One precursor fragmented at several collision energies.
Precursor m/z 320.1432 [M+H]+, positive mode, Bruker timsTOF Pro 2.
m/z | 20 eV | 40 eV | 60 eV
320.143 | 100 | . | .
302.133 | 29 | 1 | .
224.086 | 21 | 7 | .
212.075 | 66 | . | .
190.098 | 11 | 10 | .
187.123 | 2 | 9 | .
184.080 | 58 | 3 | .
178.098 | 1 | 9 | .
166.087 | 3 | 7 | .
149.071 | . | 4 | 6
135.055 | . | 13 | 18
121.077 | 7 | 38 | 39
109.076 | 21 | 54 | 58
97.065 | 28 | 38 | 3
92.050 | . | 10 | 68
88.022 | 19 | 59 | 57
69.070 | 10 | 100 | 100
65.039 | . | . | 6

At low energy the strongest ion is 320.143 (C16H22N3O2S+), but at high energy 69.070 (C5H9+) outgrows it.
Top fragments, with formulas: 302.133 C16H20N3OS+; 224.086 C10H14N3OS+; 212.075 C10H14NO2S+; 190.098 C10H12N3O+; 184.080 C9H14NOS+; 135.055 C7H7N2O+; 121.077 C7H9N2+; 109.076 C6H9N2+
Which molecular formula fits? C16H21N3O2S
SMILES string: Cc1cccc(NC(=O)C2CSCN2C(=O)C2CCCC2)n1
